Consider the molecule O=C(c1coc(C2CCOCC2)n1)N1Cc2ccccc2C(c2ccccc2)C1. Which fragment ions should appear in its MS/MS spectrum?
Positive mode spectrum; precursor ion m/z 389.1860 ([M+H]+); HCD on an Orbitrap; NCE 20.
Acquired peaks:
115.054 3 C9H7+
193.101 66 C15H13+
197.092 18 C9H13N2O3+
209.092 2 C10H13N2O3+
389.186 100 C24H25N2O3+
